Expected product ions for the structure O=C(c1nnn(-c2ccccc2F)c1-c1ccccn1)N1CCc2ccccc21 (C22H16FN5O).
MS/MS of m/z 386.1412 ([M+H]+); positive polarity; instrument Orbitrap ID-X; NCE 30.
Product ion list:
239.061(100)
118.065(27) <C8H8N+>
267.068(25) <C14H8FN4O+>
213.082(21)
211.067(14)
146.060(14) <C9H8NO+>
229.077(8)
330.140(8)
